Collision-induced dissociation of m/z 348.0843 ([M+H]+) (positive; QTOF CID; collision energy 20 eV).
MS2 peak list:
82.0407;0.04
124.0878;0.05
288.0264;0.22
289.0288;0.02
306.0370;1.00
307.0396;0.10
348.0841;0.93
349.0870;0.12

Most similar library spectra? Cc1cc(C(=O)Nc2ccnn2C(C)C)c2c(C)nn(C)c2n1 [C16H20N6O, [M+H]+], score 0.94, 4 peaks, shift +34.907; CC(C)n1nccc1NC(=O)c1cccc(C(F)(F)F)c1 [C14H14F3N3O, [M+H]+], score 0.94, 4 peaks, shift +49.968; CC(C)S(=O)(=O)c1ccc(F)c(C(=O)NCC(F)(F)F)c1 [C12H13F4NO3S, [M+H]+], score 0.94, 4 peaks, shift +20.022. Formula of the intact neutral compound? C13H13ClF3N5O. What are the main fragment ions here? 306.0370 C10H8ClF3N5O+; 288.0264 C10H6ClF3N5+. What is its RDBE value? 8. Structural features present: amide; pyridine; trifluoromethyl; aryl chloride. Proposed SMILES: CC(C)n1ncnc1CNC(=O)c1ncc(C(F)(F)F)cc1Cl.
